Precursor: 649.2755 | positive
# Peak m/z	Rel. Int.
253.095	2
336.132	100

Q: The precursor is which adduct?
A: [2M+Na]+
Q: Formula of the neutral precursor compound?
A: C17H19N3O3
Q: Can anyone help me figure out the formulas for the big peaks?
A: 336.132 C17H19N3NaO3+
Q: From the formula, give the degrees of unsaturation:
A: 10
Q: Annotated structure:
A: Cc1cc(C(=O)NC2CCCN(C(=O)c3ccccc3)C2)no1
Q: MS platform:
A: Bruker timsTOF Pro 2
Q: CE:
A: stepped 20/40/60 eV
Q: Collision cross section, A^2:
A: 254.3
